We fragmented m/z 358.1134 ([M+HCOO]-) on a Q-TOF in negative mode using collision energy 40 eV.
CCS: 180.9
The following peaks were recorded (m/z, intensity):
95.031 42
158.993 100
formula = C15H20FNO3S
smiles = O=C(NCCCS(=O)(=O)c1cccc(F)c1)C1CCCC1
name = N-[3-(3-fluorobenzenesulfonyl)propyl]cyclopentanecarboxamide
